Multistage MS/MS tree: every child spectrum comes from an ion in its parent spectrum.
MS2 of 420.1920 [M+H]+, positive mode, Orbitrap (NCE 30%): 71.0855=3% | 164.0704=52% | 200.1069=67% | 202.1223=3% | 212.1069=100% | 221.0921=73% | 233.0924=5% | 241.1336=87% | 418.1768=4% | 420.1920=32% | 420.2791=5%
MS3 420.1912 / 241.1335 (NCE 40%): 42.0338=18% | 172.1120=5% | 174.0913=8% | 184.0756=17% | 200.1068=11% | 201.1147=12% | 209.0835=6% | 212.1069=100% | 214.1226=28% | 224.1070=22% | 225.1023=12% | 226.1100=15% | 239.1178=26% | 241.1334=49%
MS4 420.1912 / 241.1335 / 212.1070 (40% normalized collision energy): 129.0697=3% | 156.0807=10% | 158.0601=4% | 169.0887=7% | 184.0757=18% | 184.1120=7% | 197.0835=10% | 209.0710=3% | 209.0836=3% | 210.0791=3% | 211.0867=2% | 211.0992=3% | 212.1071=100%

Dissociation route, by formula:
C24H26N3O4+, minus C9H9NO3 gives C15H17N2O+, minus CH3N gives C14H14NO+
Formula	C24H25N3O4
Smiles	Cc1cc(C)c2[nH]c3c(c(=O)c2c1)CN(CC(=O)Nc1ccc2c(c1)OCCO2)CC3
